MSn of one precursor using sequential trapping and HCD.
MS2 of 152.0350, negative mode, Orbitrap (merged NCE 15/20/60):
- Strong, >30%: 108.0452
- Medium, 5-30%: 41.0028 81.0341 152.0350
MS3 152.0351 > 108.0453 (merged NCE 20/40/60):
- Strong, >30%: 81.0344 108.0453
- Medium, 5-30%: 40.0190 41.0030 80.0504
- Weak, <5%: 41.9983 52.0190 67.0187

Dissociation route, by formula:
C7H6NO3- -(CO2)-> C6H6NO-
1. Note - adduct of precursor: [M-H]-
2. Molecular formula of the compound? C7H7NO3
3. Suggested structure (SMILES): O=C(O)c1ocnc1C1CC1
